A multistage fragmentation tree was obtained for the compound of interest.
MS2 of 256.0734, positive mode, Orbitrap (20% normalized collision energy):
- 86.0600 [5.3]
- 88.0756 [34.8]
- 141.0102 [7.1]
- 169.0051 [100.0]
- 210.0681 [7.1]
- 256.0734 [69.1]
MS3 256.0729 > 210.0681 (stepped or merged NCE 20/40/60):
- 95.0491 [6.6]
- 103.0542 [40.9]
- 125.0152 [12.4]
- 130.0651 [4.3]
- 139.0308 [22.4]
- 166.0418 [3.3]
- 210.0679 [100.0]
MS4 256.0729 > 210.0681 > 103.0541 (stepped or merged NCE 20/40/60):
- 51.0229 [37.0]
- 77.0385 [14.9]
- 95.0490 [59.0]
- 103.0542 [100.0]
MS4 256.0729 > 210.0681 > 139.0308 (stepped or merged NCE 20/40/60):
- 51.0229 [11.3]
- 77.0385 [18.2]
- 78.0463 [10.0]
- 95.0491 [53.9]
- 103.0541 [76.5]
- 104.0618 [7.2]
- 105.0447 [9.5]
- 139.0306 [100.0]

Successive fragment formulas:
C12H15ClNO3+ -(CH2O2)-> C11H13ClNO+
ADDUCT	[M+H]+
FORMULA	C12H14ClNO3
SMILES	O=C(O)C(c1ccc(Cl)cc1)N1CCOCC1
